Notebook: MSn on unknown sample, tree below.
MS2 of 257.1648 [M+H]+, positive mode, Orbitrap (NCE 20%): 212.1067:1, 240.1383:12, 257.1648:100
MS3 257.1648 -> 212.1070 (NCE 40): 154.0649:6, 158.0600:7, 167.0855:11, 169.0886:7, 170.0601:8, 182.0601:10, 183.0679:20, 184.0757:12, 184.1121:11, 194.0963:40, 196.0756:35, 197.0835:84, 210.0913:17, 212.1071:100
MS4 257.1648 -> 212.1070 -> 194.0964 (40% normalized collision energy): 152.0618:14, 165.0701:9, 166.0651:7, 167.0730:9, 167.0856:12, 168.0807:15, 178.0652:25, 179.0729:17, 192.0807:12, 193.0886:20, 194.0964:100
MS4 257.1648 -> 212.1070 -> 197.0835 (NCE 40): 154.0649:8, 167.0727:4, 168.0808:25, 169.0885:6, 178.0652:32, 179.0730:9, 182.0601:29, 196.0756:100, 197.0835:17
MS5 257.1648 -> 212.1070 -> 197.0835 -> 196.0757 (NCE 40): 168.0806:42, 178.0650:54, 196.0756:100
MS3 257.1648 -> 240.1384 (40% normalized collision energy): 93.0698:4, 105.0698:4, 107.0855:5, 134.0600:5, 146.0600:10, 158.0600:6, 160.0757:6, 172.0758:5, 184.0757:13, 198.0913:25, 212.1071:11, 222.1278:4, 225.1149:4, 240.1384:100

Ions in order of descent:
C16H21N2O+ -(C2H7N)-> C14H14NO+ -(H2O)-> C14H12N+
C16H21N2O+ -(C2H7N)-> C14H14NO+ -(CH3)-> C13H11NO+ -(H)-> C13H10NO+
C16H21N2O+ -(H3N)-> C16H18NO+
Formula	C16H20N2O
Class	Phenanthrolines
Smiles	C1C(C)=CC2Cc3[nH]c(=O)ccc3C13NCCCC23
Name	huperzine b
